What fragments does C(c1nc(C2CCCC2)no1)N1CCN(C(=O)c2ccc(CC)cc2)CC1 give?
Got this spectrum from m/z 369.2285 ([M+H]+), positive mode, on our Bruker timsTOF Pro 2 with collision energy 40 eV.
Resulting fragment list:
-----
105.0705  6 <C8H9+>
133.0657  100 <C9H9O+>
176.1082  3 <C11H14NO+>
231.1500  12 <C14H19N2O+>
-----
